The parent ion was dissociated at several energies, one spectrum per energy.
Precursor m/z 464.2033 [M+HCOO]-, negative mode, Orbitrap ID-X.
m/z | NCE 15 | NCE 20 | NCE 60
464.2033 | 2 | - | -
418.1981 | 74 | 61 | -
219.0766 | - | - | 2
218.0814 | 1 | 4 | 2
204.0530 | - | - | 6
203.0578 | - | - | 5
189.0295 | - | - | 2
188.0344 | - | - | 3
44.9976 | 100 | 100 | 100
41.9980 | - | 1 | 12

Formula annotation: C21H29N3O6. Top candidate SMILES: CCOC(=O)C1CCN(C(=O)NC2CC(=O)N(c3ccc(OC)c(OC)c3)C2)CC1.
